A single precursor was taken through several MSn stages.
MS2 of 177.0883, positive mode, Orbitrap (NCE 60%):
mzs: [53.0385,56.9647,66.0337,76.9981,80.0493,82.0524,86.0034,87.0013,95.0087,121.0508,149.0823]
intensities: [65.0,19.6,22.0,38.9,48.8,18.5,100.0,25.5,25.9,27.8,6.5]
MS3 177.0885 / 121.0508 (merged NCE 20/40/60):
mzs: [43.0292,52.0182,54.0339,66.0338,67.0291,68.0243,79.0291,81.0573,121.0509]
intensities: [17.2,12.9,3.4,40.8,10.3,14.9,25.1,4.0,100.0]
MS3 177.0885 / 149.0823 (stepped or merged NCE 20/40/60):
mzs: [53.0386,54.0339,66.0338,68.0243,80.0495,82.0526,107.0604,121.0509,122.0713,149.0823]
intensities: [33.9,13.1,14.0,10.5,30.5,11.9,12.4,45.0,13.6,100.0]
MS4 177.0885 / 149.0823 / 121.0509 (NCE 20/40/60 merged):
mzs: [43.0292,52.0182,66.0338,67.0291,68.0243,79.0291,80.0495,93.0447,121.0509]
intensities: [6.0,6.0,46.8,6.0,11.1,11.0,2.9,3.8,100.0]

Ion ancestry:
C7H9N6+, minus C2H4N2 gives C5H5N4+
C7H9N6+, minus N2 gives C7H9N4+, minus C2H4 gives C5H5N4+
adduct: [M+H]+
formula: C7H8N6
smiles: C1Cc2[nH]nc(-c3nn[nH]n3)c2C1
